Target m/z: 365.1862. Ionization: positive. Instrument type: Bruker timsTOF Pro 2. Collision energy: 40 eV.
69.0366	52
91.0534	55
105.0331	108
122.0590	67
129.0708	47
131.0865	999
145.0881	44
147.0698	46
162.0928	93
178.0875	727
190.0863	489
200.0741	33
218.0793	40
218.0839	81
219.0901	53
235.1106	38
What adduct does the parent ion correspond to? [M+H]+. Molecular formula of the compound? C22H24N2O3. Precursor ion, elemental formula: C22H25N2O3+. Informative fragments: 91.0534 = benzyl/tropylium. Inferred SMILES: O=C(COc1cccc(N2CCCC2=O)c1)NC1CCCc2ccccc21.
